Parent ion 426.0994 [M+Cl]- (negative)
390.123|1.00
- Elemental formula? C19H22ClN3O4
- MS2 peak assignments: 390.123 C19H21ClN3O4-
- Translate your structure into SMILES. COCC1(O)CCN(C(=O)Nc2ccnc(Oc3ccccc3Cl)c2)CC1
- Instrument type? Orbitrap ID-X
- Energy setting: NCE 20%
